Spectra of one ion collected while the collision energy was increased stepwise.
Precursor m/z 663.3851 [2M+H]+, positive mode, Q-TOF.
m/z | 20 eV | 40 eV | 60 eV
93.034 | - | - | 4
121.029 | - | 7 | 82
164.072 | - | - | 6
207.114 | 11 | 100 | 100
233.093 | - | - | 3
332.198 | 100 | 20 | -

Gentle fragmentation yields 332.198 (C18H26N3O3+) as the main ion, while stronger fragmentation makes 207.114 (C11H15N2O2+) the main ion.
Q: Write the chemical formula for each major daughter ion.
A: 332.198 C18H26N3O3+, 207.114 C11H15N2O2+, 121.029 C7H5O2+
Q: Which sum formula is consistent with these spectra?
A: C18H25N3O3
Q: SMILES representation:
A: C1CCCC1CNC(=O)N1CCN(C(=O)c2cccc(O)c2)CC1
Q: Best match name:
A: N-(cyclopentylmethyl)-4-(3-hydroxybenzoyl)piperazine-1-carboxamide
